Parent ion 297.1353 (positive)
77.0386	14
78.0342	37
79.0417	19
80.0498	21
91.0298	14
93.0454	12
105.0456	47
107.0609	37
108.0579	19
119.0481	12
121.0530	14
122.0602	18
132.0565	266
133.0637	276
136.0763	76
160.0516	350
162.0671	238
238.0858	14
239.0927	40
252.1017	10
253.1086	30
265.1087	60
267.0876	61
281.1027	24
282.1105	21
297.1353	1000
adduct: [M+H]+
formula: C16H16N4O2
fragments: 267.0876 C14H11N4O2+; 162.0671 C8H8N3O+; 160.0516 C8H6N3O+; 136.0763 C8H10NO+; 132.0565 C7H6N3+
smiles: COc1ccc(N(C)C(=O)c2cnc3c(cnn3C)c2)cc1
instrument: Bruker timsTOF Pro 2
collision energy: 20/40/60 eV combined
ccs: 169.9
